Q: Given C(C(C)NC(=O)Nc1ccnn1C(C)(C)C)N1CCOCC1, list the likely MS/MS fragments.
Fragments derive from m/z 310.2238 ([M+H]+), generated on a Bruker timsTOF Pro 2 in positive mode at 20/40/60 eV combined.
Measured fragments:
310.224 100
254.161 11
223.156 16
197.107 3
171.113 49
167.093 47
166.098 7
145.134 25
140.119 14
128.108 56
110.035 58
109.051 15
84.081 4
84.056 17
82.040 8
Ion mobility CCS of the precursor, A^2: 175.7
